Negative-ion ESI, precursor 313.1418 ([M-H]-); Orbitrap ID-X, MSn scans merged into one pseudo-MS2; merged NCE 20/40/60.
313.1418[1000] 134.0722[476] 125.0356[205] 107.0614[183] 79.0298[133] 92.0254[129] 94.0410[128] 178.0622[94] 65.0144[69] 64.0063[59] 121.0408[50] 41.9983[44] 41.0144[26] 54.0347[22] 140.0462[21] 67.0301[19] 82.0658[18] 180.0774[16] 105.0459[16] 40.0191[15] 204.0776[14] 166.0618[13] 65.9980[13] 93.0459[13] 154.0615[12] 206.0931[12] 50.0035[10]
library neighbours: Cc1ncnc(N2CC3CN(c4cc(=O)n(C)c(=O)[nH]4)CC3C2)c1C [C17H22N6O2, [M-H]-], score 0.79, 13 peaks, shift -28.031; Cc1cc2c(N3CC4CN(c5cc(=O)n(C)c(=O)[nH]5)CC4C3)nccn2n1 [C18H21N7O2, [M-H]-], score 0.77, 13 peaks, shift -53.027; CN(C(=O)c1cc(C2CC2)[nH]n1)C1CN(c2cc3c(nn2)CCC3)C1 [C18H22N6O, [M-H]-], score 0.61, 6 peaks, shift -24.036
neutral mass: 314.1491
formula: C15H18N6O2
diagnostic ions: 41.9983 = cyanate
groups: pyrrolidine, pyrimidine
smiles: Cn1c(=O)cc(N2CC3CN(c4ccncn4)CC3C2)[nH]c1=O
